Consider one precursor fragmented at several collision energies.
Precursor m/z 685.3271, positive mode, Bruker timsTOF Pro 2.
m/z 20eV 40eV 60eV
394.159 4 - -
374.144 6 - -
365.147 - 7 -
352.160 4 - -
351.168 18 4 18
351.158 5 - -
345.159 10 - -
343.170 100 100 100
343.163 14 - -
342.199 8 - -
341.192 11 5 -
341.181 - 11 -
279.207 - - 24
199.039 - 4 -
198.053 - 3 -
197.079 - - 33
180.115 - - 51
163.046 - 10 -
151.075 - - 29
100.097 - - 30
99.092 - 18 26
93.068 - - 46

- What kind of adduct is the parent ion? [2M+H]+
- Which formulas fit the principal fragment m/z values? 151.075 C9H11O2+, 99.092 C5H11N2+
- Predicted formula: C16H26N2O4S
- SMILES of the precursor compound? C1CN(C)CCN1S(=O)(=O)c1cc(OCC)c(C)cc1OCC
